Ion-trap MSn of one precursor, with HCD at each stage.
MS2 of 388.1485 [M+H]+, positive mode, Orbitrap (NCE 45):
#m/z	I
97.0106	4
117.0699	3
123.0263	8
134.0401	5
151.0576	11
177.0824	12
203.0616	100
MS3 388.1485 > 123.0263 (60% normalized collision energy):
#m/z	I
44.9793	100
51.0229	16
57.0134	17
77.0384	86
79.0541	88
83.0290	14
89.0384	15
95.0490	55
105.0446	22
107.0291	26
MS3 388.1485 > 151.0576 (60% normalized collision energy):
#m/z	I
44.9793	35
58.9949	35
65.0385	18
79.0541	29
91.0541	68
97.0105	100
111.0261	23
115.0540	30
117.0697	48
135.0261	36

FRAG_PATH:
C20H23FN3O2S+ -(C13H16FN3O2)-> C7H7S+
C20H23FN3O2S+ -(C11H12FN3O2)-> C9H11S+
Deduce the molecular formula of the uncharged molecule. C20H22FN3O2S
What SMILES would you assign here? Cn1nc(-c2ccc(F)cc2)cc1C(=O)NCCC(CCO)c1cccs1
